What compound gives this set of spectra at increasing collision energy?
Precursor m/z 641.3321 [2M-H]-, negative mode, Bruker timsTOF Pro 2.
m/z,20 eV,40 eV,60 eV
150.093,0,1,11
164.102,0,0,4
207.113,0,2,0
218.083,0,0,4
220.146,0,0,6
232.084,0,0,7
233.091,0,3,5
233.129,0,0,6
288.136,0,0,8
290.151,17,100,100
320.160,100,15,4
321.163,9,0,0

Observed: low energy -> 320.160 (C16H22N3O4-) base peak; high energy -> 290.151 (C15H20N3O3-) base peak.
fragments: 320.160 C16H22N3O4-, 290.151 C15H20N3O3-, 150.093 C9H12NO-
formula: C16H23N3O4
smiles: CC(C)Cc1cc(C(=O)N2CCN(C)C(=O)C2CO)cc(O)n1
